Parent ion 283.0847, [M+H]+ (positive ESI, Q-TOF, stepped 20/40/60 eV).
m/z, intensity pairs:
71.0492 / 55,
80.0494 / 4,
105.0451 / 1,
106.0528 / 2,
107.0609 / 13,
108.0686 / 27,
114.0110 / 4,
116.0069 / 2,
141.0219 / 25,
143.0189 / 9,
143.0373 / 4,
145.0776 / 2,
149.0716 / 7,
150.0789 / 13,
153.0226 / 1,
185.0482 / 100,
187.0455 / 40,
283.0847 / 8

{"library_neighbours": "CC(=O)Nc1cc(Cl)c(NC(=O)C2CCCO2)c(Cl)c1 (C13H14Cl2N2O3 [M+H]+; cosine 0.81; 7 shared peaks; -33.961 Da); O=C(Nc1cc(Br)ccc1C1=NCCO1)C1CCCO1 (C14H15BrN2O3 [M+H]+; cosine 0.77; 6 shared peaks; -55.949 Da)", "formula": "C13H15ClN2O3", "precursor_ion": "C13H16ClN2O3+", "rdbe": "7", "smiles": "CC(=O)Nc1ccc(NC(=O)C2CCCO2)cc1Cl"}
